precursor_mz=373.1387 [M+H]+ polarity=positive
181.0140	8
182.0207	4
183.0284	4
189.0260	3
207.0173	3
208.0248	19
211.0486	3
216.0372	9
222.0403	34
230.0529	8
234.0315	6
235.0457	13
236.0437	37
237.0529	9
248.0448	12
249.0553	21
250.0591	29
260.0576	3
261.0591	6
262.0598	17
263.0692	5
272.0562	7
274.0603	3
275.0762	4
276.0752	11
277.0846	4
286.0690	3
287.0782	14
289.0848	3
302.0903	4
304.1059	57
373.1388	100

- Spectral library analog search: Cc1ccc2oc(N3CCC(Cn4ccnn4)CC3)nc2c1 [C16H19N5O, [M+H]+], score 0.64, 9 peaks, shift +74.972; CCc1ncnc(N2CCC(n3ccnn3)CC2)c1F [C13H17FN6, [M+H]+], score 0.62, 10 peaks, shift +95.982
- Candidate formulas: C18H15F3N6 (+1.1 ppm), C19H20N2O6 (-1.9 ppm), C13H26Cl2N4O4 (-4.5 ppm), C15H21F5N2OS (+5.2 ppm), C16H17FN8S (+9.0 ppm); 114 CHNOPSFCl formulas within 10 ppm
- Which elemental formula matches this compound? C18H15F3N6
- Write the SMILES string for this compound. N#Cc1cnc2c(F)c(F)c(F)cc2c1N1CCC(Cn2ccnn2)CC1
- Which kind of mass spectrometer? Bruker timsTOF Pro 2
- Collision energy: 20/40/60 eV combined
- Collision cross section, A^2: 176.6
